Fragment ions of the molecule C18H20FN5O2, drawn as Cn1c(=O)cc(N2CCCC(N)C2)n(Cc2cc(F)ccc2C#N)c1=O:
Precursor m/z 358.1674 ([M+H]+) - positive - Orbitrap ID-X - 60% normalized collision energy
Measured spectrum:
mz: 56.0493 | i: 6.8 | ion: C3H6N+
mz: 67.0539 | i: 6.5 | ion: C5H7+
mz: 69.0570 | i: 3.7 | ion: C4H7N+
mz: 70.0648 | i: 6.7 | ion: C4H8N+
mz: 82.0285 | i: 3.7
mz: 82.0648 | i: 11.5 | ion: C5H8N+
mz: 83.0726 | i: 5.0 | ion: C5H9N+
mz: 84.0805 | i: 27.5 | ion: C5H10N+
mz: 107.0289 | i: 10.0 | ion: C7H4F+
mz: 134.0398 | i: 36.6 | ion: C8H5FN+
mz: 151.0864 | i: 6.3
mz: 152.0503 | i: 100.0
mz: 163.0664 | i: 5.8
mz: 192.0766 | i: 6.3 | ion: C9H10N3O2+
mz: 194.0923 | i: 8.4 | ion: C9H12N3O2+
mz: 206.0923 | i: 9.1 | ion: C10H12N3O2+
